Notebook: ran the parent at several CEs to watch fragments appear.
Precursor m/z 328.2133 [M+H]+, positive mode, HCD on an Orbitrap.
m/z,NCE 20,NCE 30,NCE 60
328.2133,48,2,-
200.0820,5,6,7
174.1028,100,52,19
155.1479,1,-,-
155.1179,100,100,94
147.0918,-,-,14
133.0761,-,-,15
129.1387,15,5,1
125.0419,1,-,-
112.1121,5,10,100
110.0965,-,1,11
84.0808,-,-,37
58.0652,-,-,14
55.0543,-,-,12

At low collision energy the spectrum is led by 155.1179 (C8H15N2O+); at high energy, 112.1121 (C7H14N+) takes over.
Question: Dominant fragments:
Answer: 174.1028 C10H12N3+; 155.1179 C8H15N2O+; 129.1387 C7H17N2+; 112.1121 C7H14N+; 110.0965 C7H12N+; 84.0808 C5H10N+; 58.0652 C3H8N+; 55.0543 C4H7+
Question: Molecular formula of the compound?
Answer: C18H25N5O
Question: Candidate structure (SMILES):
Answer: CCN1CCC(NC(=O)Nc2ccnn2-c2ccccc2C)CC1
Question: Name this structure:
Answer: 1-(1-ethylpiperidin-4-yl)-3-[1-(2-methylphenyl)-1H-pyrazol-5-yl]urea
